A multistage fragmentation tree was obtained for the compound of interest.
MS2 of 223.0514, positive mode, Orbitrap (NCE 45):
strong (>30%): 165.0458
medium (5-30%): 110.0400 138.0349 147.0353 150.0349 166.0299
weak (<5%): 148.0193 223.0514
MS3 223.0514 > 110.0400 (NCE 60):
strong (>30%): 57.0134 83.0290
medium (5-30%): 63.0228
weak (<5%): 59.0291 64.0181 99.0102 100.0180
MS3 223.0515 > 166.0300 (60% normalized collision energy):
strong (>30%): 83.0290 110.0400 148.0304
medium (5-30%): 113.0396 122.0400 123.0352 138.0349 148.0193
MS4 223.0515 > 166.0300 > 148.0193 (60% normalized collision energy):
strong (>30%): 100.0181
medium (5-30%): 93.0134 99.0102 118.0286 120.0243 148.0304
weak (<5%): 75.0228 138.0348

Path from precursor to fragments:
C10H8FN2O3+ -(C2H3NO)-> C8H5FNO2+ -(H2O)-> C8H3FNO+
Question: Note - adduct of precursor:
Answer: [M+H]+
Question: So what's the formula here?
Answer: C10H7FN2O3
Question: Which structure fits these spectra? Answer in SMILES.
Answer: O=C(O)Cn1cnc2ccc(F)cc2c1=O
